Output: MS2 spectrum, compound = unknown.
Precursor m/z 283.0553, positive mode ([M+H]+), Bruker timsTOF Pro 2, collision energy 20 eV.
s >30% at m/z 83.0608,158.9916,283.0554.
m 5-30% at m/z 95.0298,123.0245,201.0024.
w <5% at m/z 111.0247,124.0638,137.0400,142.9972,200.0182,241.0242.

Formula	C12H11FN2O3S
Smiles	O=S(=O)(Cc1nc(C2CC2)no1)c1ccccc1F
